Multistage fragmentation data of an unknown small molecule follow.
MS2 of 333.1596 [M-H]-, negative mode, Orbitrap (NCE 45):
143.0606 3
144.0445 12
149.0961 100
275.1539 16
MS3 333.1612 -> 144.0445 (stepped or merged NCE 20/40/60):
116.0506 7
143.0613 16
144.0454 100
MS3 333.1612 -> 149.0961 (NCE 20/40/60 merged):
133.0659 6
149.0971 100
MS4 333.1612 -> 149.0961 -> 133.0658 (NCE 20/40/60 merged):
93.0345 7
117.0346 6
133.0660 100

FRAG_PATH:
C21H21N2O2- -(C11H8N2O)-> C10H13O- -(CH4)-> C9H9O-
{"formula": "C21H22N2O2", "smiles": "CC(C)(C)c1ccc(OCC(=O)Nc2cccc3ncccc23)cc1"}
